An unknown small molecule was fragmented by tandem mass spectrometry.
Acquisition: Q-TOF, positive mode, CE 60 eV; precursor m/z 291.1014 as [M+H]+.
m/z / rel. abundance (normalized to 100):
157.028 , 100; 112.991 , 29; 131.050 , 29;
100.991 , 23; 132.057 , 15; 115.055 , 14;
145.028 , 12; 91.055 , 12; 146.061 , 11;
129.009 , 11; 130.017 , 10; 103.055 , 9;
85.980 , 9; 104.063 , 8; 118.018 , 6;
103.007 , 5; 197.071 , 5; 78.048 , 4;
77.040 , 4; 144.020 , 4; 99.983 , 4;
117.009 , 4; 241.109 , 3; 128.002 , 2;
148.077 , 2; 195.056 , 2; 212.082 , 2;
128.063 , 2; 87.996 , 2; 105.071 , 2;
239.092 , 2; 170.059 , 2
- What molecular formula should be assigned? C14H15ClN4O
- Which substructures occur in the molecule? methoxy, aniline nitrogen, benzene ring, pyrimidine, aryl chloride
- Compound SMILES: COc1cccc2c1CCN(c1ncnc(N)c1Cl)C2
- Which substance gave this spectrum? 5-chloro-6-(5-methoxy-1,2,3,4-tetrahydroisoquinolin-2-yl)pyrimidin-4-amine
